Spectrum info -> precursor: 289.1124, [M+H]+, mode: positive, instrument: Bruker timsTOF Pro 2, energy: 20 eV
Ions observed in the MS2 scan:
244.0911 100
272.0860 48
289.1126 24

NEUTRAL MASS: 288.1045
PRECURSOR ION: C14H17N4OS+
FRAGMENTS: 272.0860 C14H14N3OS+; 244.0911 C13H14N3S+
NEUTRAL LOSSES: H3N (ammonia) to 272.0860; CH3NO (formamide (or NH3 + CO)) to 244.0911
FORMULA: C14H16N4OS
RDBE: 9
GROUPS: amide, thioether, benzene ring
SMILES: CC(Sc1n[nH]c(-c2ccc3c(c2)CCC3)n1)C(N)=O
